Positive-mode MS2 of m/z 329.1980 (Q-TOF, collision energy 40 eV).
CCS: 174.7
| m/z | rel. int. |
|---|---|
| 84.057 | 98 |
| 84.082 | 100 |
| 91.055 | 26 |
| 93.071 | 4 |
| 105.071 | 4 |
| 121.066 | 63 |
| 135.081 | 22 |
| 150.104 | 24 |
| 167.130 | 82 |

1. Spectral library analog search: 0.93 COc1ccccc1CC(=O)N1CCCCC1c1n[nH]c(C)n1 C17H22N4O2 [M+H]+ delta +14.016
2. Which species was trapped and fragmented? [M+H]+
3. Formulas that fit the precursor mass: C18H24N4O2 (+2.4 ppm), C10H29ClN8S (-5.2 ppm), C15H30F2O3S (+7.2 ppm), C15H25F5N2 (-9.3 ppm); 30 CHNOPSFCl formulas within 10 ppm
4. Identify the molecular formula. C18H24N4O2
5. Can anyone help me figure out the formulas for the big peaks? 167.130 C8H15N4+; 150.104 C8H12N3+; 135.081 C9H11O+; 121.066 C8H9O+; 93.071 C7H9+; 91.055 C7H7+; 84.082 C5H10N+; 84.057 C3H6N3+
6. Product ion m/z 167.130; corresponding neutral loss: C10H10O2
7. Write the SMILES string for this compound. COc1ccccc1CCC(=O)N1CCCCC1c1n[nH]c(C)n1
8. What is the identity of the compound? 3-(2-methoxyphenyl)-1-[2-(5-methyl-1H-1,2,4-triazol-3-yl)piperidin-1-yl]propan-1-one
